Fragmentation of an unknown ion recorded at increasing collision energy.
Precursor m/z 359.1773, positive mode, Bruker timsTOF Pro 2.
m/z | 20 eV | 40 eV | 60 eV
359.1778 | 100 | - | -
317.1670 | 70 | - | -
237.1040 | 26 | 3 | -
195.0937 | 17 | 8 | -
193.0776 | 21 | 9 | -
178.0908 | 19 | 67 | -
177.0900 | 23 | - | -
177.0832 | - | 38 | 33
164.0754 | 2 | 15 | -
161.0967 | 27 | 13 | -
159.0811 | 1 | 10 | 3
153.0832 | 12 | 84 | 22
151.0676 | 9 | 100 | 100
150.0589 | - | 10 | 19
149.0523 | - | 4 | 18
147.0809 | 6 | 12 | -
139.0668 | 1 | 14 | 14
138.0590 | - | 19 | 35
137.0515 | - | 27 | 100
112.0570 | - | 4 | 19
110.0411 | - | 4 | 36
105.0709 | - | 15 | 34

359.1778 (C20H24FN2O3+) rules the low-energy spectrum, and 151.0676 (C8H8FN2+) rules the high-energy one.
1. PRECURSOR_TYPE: [M+H]+
2. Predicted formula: C20H23FN2O3
3. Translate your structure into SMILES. N1(CC(O)COc2ccc(C)cc2C)CCC(=O)Nc2cc(F)ccc21
